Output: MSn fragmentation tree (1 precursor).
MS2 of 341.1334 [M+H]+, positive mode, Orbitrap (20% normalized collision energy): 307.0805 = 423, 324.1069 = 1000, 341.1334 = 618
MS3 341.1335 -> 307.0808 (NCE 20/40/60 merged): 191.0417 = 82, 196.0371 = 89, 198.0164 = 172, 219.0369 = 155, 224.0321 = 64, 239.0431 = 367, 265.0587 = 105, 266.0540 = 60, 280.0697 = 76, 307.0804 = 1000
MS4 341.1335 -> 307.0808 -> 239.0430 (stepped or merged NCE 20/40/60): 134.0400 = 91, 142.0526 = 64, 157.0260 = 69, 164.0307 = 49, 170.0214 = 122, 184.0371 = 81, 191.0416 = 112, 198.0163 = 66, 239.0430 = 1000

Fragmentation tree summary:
C14H16F3N6O+ -(H6N2)-> C14H10F3N4O+
Question: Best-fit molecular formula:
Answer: C14H15F3N6O
Question: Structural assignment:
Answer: NCCNc1ncc(C(N)=O)c(Nc2cccc(C(F)(F)F)c2)n1
Question: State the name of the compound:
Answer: Syk Inhibitor II
